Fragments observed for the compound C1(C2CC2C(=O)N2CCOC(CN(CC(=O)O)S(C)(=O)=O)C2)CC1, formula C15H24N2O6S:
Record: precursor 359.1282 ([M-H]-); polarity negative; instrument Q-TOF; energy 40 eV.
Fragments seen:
>30%: 281.151 [C14H21N2O4-] / 78.986 [CH3O2S-] / 168.104 [C9H14NO2-]
5-30%: 166.087 [C9H12NO2-] / 63.963 [O2S-] / 125.061 [C7H9O2-] / 182.081
<5%: 108.013 [C2H6NO2S-]
CCS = 180.5
